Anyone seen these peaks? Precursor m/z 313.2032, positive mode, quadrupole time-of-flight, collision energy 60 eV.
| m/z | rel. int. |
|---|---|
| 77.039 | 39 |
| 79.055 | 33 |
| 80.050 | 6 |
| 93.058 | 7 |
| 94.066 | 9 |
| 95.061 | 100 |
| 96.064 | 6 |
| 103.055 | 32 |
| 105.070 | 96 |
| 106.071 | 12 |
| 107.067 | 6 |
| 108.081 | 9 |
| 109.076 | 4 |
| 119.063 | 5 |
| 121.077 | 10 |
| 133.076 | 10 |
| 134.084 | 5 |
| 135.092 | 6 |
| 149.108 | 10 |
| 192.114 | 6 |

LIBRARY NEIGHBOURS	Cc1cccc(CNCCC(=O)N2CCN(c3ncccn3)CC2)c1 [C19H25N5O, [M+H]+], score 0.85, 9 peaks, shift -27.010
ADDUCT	[M+H]+
FORMULA	C18H24N4O
FRAGMENTS	105.070 C8H9+; 95.061 C5H7N2+; 77.039 C6H5+
RDBE	9
NAME	3-[(1-methyl-1H-pyrazol-4-yl)methyl]-N-(1-phenylethyl)pyrrolidine-1-carboxamide
SMILES	CC(NC(=O)N1CCC(Cc2cnn(C)c2)C1)c1ccccc1
